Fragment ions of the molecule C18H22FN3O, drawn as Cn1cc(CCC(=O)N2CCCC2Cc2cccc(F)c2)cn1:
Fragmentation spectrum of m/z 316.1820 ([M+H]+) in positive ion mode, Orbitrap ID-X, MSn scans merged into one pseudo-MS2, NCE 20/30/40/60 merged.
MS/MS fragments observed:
Product m/z:
42.0338, 54.0337, 68.0492, 70.0650, 83.0291, 95.0601, 109.0447, 109.0758, 115.0542, 135.0603, 137.0709, 163.0917, 180.1184, 316.1821
I(rel):
2.3, 2.6, 2.1, 20.1, 4.3, 87.2, 17.9, 2.9, 4.0, 7.0, 4.9, 3.6, 100.0, 56.5
ann:
C2H4N+, C3H4N+, C4H6N+, C4H8N+, -, C5H7N2+, C7H6F+, C6H9N2+, C9H7+, C9H8F+, C7H9N2O+, C11H12F+, C11H15FN+, C18H23FN3O+
